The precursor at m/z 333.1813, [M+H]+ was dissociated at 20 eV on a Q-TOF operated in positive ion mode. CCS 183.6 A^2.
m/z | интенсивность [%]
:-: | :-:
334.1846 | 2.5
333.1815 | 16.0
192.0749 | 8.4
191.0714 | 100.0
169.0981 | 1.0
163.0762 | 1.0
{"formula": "C18H24N2O4", "precursor_ion": "C18H25N2O4+", "fragments": "191.0714 C11H11O3+", "smiles": "C1CC(C(=O)N(C)C)CN1C(=O)c1ccc(OCC=C)c(OC)c1"}
